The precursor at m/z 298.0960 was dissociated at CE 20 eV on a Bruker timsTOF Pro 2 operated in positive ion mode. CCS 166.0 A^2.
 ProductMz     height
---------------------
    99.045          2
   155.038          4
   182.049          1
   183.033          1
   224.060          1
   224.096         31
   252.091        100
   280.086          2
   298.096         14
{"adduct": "[M+H]+", "neutral_mass": "297.0880", "formula": "C13H16ClN3O3", "fragments": "252.091 C12H15ClN3O+, 224.096 C11H15ClN3+, 155.038 C7H8ClN2+", "name": "1-[5-chloro-2-(propan-2-yl)pyrimidine-4-amido]cyclobutane-1-carboxylic acid", "smiles": "CC(C)c1ncc(Cl)c(C(=O)NC2(C(=O)O)CCC2)n1"}
